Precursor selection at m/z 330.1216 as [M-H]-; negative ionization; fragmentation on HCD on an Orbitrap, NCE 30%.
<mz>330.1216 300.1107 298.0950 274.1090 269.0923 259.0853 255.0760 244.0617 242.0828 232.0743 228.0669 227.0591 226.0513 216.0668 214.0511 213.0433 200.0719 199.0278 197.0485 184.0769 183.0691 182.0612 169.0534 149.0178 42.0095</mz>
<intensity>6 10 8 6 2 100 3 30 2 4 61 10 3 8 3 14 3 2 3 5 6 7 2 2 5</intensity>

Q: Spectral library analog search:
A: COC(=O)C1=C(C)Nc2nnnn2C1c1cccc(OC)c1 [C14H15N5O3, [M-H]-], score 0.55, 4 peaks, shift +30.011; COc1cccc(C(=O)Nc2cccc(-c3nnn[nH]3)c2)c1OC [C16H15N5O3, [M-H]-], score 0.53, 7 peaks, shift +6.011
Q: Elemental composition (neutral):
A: C15H17N5O4
Q: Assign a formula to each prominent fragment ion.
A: 300.1107 C14H14N5O3-, 298.0950 C14H12N5O3-, 228.0669 C13H10NO3-
Q: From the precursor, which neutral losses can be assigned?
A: CH2O (formaldehyde) to 300.1107, CH4O (methanol) to 298.0950
Q: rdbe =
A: 10
Q: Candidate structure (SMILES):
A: COC(=O)C1=C(C)Nc2nnnn2C1c1ccc(OC)cc1OC
